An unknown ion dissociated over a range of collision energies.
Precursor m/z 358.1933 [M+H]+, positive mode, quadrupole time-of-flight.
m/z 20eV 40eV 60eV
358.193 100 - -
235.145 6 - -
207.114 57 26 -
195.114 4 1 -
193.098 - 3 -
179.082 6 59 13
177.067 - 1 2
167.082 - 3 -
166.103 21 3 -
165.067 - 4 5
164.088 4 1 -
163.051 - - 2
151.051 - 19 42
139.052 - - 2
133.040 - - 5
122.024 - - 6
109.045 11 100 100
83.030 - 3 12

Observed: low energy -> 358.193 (C20H25FN3O2+) base peak; high energy -> 109.045 (C7H6F+) base peak.
Top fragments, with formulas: 207.114 C11H15N2O2+; 179.082 C9H11N2O2+; 166.103 C10H13FN+; 151.051 C7H7N2O2+; 109.045 C7H6F+. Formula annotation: C20H24FN3O2. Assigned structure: CCOC(=O)c1ccc(N2CCCN(Cc3ccc(F)cc3)CC2)nc1.
